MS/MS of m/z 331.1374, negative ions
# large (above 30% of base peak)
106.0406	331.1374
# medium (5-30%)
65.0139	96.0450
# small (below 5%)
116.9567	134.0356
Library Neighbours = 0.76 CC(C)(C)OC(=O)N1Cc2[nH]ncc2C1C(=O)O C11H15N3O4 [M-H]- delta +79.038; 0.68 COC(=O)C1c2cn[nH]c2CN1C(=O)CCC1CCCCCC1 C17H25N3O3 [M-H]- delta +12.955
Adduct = [M-H]-
Formula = C17H18F2N4O
Fragments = 134.0356 C6H4N3O-; 106.0406 C5H4N3-; 96.0450 C5H6NO-; 65.0139 C3HN2-
Rdbe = 10
Groups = amide; secondary amine; benzene ring; piperidine; pyrazole; aryl fluoride
Smiles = O=C(C1NCc2[nH]ncc21)N1CCC(c2cccc(F)c2F)CC1
Instrument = Orbitrap ID-X
Collision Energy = merged NCE 20/30/60
